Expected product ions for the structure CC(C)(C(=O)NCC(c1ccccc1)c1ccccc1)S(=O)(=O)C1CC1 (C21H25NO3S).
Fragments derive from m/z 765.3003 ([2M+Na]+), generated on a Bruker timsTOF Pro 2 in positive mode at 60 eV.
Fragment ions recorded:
394.1449  100.0 | 288.1365  28.3 | 230.0939  2.6 | 203.0861  4.9
